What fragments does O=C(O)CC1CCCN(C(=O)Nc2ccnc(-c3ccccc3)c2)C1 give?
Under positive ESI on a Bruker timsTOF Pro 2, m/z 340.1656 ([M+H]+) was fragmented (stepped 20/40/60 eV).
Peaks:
dominant (above 30% of base peak): 197.0716
intermediate (5-30%): 119.0249 / 144.1026 / 340.1661
minor (below 5%): 126.0921 / 172.0766
Ion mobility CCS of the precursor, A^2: 183.1
